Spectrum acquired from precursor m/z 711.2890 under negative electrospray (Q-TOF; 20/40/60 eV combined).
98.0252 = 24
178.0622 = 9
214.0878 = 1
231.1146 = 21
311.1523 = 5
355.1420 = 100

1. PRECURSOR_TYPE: [2M-H]-
2. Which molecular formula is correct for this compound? C18H20N4O4
3. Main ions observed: 311.1523 C17H19N4O2-; 231.1146 C13H15N2O2-; 178.0622 C8H8N3O2-; 98.0252 C4H4NO2-
4. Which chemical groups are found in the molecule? carboxylic acid, amide, lactam, benzene ring, pyrazole
5. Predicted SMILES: CCc1ccc(N2CC(C(=O)Nc3ccn(CC(=O)O)n3)CC2=O)cc1
